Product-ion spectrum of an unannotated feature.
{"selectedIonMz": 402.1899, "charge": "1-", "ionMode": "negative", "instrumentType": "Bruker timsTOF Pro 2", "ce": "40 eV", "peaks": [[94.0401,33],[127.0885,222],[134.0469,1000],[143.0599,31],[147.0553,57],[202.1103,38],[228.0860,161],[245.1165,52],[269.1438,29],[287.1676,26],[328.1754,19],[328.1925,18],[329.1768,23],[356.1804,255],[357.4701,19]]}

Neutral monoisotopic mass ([M+HCOO]-): 402.1899 - 44.9982 = 357.1917 Da
Elemental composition C17H23N7O2 (+1.0 ppm, RDBE 10), picked from 43 formulas within 10 ppm.
Candidate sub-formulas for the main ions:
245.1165 C11H13N6O-, loss of C7H11NO3
202.1103 C10H12N5-, loss of C8H12N2O4
147.0553 C8H7N2O-, loss of C10H17N5O3
134.0469 C5H4N5-, loss of C13H20N2O4
127.0885 C6H11N2O-, loss of C12H13N5O3
Substructures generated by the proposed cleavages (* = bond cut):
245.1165 *N(*)C(=O)C1CCN(c2ccc3nncn3n2)CC1
202.1103 *C1CCN(c2ccc3nncn3n2)CC1
134.0469 *N(*)c1ccc2nncn2n1
127.0885 *N1CCNC(=O)C1CC
In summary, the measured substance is CCC1C(=O)NCCN1C(=O)C1CCN(c2ccc3nncn3n2)CC1, of composition C17H23N7O2.
